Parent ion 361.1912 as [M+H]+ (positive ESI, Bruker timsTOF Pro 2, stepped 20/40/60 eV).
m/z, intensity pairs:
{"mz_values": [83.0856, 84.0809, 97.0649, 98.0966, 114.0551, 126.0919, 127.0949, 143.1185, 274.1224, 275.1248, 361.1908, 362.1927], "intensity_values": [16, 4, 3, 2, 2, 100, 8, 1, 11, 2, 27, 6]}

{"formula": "C15H28N4O4S", "fragments": "274.1224 C11H20N3O3S+; 126.0919 C7H12NO+; 83.0856 C6H11+", "neutral_losses": "C4H9NO (morpholine) to 274.1224", "rdbe": "4", "smiles": "CC1CCN(C(=O)N2CCN(S(=O)(=O)N3CCOCC3)CC2)CC1"}
